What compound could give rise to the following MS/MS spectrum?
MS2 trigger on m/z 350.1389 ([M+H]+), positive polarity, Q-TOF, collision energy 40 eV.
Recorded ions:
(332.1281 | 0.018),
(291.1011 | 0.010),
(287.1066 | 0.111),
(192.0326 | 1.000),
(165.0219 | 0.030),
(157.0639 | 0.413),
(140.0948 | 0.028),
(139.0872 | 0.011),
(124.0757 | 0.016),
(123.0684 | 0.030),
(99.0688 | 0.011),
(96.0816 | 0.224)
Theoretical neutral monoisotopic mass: 349.1306
What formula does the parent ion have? C16H21ClN5O2+
Fragment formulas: 287.1066 C15H16ClN4+, 192.0326 C9H7ClN3+, 96.0816 C6H10N+
m/z 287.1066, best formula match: C15H16ClN4+
Proposed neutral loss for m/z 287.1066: CH5NO2
Elemental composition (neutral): C16H20ClN5O2
rdbe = 9
Substructures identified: amide; alcohol; tertiary amine; benzene ring; piperidine; aryl chloride
Compound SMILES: NC(=O)CC1(O)CCCN(Cc2ccc(Cl)cc2-n2cncn2)C1
